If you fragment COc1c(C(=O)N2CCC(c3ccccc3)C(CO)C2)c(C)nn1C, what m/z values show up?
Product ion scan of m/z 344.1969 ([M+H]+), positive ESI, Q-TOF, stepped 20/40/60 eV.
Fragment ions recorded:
{153.066, 999} (C7H9N2O2+)
{344.198, 993} (C19H26N3O3+)
{138.043, 413} (C6H6N2O2+)
{91.054, 268} (C7H7+)
{129.070, 130} (C10H9+)
{127.087, 100} (C6H11N2O+)
{117.070, 77} (C9H9+)
{137.035, 62} (C6H5N2O2+)
{115.054, 54} (C9H7+)
{157.101, 51} (C12H13+)
{128.063, 48} (C10H8+)
{131.086, 45} (C10H11+)
{142.078, 43} (C11H10+)
{145.101, 38} (C11H13+)
{174.128, 34} (C12H16N+)
{88.039, 32}
{155.080, 31}
{218.118, 30} (C13H16NO2+)
{105.070, 30} (C8H9+)
{143.085, 26} (C11H11+)
CCS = 183.3
